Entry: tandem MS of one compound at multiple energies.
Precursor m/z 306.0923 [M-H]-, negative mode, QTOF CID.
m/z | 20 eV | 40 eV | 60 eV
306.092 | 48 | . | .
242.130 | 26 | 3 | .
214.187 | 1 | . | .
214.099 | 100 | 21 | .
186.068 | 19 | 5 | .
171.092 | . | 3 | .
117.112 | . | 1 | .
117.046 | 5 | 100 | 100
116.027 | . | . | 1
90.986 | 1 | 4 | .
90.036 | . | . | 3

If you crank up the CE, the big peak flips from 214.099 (C12H12N3O-) to 117.046 (C7H5N2-).
formula: C14H17N3O3S
smiles: CC1(C)CN(C(=O)c2n[nH]c3ccccc23)CCS1(=O)=O
